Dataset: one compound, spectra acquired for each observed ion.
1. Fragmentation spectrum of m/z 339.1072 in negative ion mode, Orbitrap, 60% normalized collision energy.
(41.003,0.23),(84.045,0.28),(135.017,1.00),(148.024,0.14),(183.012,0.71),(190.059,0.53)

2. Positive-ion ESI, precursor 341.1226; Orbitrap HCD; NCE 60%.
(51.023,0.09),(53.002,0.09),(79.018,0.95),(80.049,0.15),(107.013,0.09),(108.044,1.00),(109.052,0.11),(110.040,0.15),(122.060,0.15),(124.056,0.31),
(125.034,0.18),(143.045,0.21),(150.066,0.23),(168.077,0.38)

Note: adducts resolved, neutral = 340.1145 from 339.1072 as [M-H]-; 340.1153 from 341.1226 as [M+H]+.
Formula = C15H15F3N4O2
Fragments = from the [M-H]- precursor, 190.059 C7H7F3N3-; 135.017 C4H2F3N2-; 84.045 C4H6NO-; 41.003 C2HO-
Smiles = O=C(CCc1ccc(=O)[nH]c1)N1CCn2nc(C(F)(F)F)cc2C1
